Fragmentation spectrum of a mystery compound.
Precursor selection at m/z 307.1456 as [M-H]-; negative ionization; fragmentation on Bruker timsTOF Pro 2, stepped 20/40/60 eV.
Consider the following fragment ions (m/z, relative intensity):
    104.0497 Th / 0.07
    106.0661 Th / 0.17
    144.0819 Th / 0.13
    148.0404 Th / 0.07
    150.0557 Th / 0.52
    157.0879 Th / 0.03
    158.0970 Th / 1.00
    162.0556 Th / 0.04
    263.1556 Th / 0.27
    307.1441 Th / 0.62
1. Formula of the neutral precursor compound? C19H20N2O2
2. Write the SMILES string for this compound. Cc1cc(C)c2cc(CNCc3ccc(C(=O)O)cc3)[nH]c2c1
3. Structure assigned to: 4-({[(4,6-dimethyl-1H-indol-2-yl)methyl]amino}methyl)benzoic acid
